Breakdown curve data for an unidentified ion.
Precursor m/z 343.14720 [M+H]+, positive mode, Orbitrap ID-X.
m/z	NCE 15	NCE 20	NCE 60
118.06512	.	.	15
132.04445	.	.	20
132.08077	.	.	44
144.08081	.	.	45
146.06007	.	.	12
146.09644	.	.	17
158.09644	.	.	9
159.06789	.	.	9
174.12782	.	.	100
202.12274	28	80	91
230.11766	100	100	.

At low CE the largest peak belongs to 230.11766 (C14H16NO2+); by high CE, 174.12782 (C12H16N+) is largest.
Which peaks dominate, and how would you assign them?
230.11766 C14H16NO2+; 202.12274 C13H16NO+; 174.12782 C12H16N+; 146.09644 C10H12N+; 146.06007 C9H8NO+; 144.08081 C10H10N+; 132.08077 C9H10N+; 132.04445 C8H6NO+
Molecular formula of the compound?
C19H22N2O2S
SMILES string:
O=C(NCc1cccs1)C(CC)N1C(=O)CCCc2ccccc21
Best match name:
2-(2-OXO-2,3,4,5-TETRAHYDRO-1H-1-BENZAZEPIN-1-YL)-N-[(THIOPHEN-2-YL)METHYL]BUTANAMIDE
